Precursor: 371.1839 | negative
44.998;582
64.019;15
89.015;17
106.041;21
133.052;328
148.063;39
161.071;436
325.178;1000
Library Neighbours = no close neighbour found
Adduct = [M+HCOO]-
Formula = C17H22N6O
Precursor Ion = C18H23N6O3-
Smiles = Cc1nnc2ccc(NCC(c3ccco3)N3CCCCC3)nn12
Instrument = Orbitrap ID-X, MSn scans merged into one pseudo-MS2
Collision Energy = stepped or merged NCE 15/20/40/60
